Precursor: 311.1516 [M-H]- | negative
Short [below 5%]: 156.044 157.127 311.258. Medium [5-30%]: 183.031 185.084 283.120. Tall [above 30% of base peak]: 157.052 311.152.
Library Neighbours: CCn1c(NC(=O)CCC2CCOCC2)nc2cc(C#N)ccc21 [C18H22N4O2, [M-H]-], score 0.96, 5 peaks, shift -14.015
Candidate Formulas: C17H20N4O2 (+0.8 ppm), C13H28O6S (-5.7 ppm), C14H26F2O3S (+5.8 ppm); 31 CHNOPSFCl formulas within 10 ppm
Formula: C17H20N4O2
Precursor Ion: C17H19N4O2-
Fragments: 283.120 C15H15N4O2-, 185.084 C10H9N4-, 157.052 C8H5N4-
Neutral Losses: C2H4 (ethylene) to 283.120
Groups: amide, nitrile, benzene ring, imidazole
Smiles: CCn1c(NC(=O)C2CCCOC2C)nc2cc(C#N)ccc21
Instrument: Bruker timsTOF Pro 2
Collision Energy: 20/40/60 eV combined
Ccs: 178.5
